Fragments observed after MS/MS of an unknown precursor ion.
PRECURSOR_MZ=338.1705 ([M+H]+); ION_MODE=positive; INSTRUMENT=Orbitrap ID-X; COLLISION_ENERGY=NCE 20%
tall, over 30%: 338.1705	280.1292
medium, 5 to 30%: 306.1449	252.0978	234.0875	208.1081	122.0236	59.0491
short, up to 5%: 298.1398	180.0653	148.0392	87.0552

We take [M+H]+, so the intact neutral weighs 338.1705 - 1.0073 = 337.1632 Da.
14 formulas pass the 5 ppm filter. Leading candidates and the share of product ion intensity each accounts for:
C14H25F2N3O2S -1.0 ppm, 92%
C16H23N3O5 -1.6 ppm, 100%
C15H29FNO2PS -2.5 ppm, 90%
Given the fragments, C16H23N3O5 is the most plausible formula (-1.6 ppm; RDBE 7).
Working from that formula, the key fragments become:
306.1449 C15H20N3O4+, loss of methanol (CH4O)
280.1292 C13H18N3O4+, loss of C3H6O
252.0978 C11H14N3O4+, loss of C5H10O
234.0875 C11H12N3O3+, loss of C5H12O2
59.0491 C3H7O+, loss of C13H17N3O4
Here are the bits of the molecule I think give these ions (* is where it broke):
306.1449 *CCOc1cc(C(=O)N2CCN(C(=O)OCC)CC2)ccn1
280.1292 *Oc1cc(C(=O)N2CCN(C(=O)OCC)CC2)ccn1
252.0978 *OC(=O)N1CCN(C(=O)c2ccnc(O*)c2)CC1
59.0491 *CCOC
The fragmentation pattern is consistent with CCOC(=O)N1CCN(C(=O)c2ccnc(OCCOC)c2)CC1, formula C16H23N3O5.
